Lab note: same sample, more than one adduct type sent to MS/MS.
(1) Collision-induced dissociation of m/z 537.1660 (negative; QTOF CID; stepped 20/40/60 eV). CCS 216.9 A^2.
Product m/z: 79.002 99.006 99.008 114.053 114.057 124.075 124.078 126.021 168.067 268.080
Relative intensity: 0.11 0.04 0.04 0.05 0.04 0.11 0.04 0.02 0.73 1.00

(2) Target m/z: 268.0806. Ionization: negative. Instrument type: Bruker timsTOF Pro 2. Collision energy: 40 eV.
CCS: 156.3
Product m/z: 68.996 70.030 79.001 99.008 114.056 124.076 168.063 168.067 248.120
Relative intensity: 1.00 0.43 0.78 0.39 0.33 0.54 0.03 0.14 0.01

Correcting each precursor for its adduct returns 269.0866 from 537.1660 as [2M-H]-; 269.0879 from 268.0806 as [M-H]-.
1. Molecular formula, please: C10H14F3NO4
2. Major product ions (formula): from the [M-H]- precursor, 124.076 C7H10NO-, 99.008 C4H3O3-, 79.001 C2HF2O-, 70.030 C3H4NO-, 68.996 CF3-
3. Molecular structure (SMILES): O=C(O)C1CCN(C(=O)CCOCC(F)(F)F)C1
